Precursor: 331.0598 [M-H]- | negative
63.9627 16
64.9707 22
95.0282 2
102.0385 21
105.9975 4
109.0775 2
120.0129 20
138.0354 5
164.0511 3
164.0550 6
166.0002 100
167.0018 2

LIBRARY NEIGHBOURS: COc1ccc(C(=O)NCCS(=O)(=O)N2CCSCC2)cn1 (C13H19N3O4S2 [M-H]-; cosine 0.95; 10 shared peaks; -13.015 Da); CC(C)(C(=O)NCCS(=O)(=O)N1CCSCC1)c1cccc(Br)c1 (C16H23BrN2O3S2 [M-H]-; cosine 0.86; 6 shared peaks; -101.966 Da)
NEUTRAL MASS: 332.0665
FORMULA: C13H17FN2O3S2
SMILES: O=C(NCCS(=O)(=O)N1CCSCC1)c1ccc(F)cc1
INSTRUMENT: Bruker timsTOF Pro 2
COLLISION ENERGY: 40 eV
CCS: 170.8
